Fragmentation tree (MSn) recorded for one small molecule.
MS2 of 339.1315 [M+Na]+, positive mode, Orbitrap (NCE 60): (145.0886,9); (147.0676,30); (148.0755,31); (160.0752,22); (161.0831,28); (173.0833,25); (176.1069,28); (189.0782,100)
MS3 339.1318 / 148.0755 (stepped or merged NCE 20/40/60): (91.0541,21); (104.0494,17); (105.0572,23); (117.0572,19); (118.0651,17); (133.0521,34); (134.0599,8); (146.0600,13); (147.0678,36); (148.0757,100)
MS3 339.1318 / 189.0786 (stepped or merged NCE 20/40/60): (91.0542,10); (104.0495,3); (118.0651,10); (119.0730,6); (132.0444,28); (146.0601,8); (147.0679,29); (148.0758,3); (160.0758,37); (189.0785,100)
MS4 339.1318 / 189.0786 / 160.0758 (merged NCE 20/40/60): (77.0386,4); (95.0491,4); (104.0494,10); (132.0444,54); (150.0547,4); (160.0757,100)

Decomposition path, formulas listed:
C17H20N2NaO4+, minus C8H10NNaO3 gives C9H10NO+
C17H20N2NaO4+, minus C6H9NNaO2 gives C11H11NO2+, minus CHO gives C10H10NO+
Q: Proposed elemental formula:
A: C17H20N2O4
Q: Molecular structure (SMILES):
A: COc1cccc2c1N(C(=O)COCc1cc(C)on1)CCC2
